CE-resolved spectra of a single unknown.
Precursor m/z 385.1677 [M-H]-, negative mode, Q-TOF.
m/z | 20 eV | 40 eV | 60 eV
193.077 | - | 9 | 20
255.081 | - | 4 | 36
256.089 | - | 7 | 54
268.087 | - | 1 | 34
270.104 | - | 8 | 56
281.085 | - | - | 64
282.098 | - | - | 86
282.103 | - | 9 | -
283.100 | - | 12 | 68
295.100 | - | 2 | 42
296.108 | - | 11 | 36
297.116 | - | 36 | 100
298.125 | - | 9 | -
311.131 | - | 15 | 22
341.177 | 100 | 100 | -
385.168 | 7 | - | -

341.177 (C22H21N4-) dominates at low energy and 297.116 (C19H13N4-) at high energy.
fragments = 341.177 C22H21N4-; 311.131 C20H15N4-; 297.116 C19H13N4-; 295.100 C19H11N4-; 270.104 C18H12N3-; 268.087 C18H10N3-; 256.089 C17H10N3-; 193.077 C13H9N2-
formula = C23H22N4O2
smiles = CCN1CC(=Cc2cc(C#N)n(C)c2C)c2nc3ccccc3c(C(=O)O)c2C1
